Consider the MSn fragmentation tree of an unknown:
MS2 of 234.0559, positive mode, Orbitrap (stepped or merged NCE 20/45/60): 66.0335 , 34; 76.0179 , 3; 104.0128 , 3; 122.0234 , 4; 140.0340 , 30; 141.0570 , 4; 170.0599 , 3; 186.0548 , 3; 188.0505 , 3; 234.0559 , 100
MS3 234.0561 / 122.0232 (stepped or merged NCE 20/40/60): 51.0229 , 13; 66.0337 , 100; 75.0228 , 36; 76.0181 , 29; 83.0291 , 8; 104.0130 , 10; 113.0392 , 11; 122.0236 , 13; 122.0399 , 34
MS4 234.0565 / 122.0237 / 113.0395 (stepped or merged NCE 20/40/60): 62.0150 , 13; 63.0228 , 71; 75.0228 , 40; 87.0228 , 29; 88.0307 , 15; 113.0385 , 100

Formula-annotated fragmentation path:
C12H9FNO3+, minus C6H5FO gives C6H4NO2+
adduct	[M+H]+
formula	C12H8FNO3
smiles	Fc1ccccc1Oc1cc(C(=O)O)ccn1
name	4-pyridinecarboxylic acid,2-(2-fluorophenoxy)-
